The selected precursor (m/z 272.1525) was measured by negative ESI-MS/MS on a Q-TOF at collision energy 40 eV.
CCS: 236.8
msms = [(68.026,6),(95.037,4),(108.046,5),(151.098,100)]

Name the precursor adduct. [M-H]-. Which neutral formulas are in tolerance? C6H21ClFN9 (+1.9 ppm), C14H19N5O (+3.0 ppm), C13H23NO5 (+7.9 ppm), C11H23N5OS (-9.4 ppm); 10 CHNOPSFCl formulas within 10 ppm. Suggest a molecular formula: C14H19N5O. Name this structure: 1-[(5-cyclopropyl-1,2-oxazol-4-yl)methyl]-2-(1H-1,2,4-triazol-3-yl)piperidine. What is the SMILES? C1CCN(Cc2cnoc2C2CC2)C(c2nc[nH]n2)C1.
